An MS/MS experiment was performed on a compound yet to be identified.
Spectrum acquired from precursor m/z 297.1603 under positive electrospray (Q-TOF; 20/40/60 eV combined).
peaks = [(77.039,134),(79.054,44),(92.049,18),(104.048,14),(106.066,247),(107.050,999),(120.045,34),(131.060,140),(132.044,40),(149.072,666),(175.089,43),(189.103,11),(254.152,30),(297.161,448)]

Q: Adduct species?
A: [M+H]+
Q: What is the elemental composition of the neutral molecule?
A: C18H20N2O2
Q: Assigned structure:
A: CC(CCc1ccc(O)cc1)Nc1ccc2c(c1)C(=O)NC2
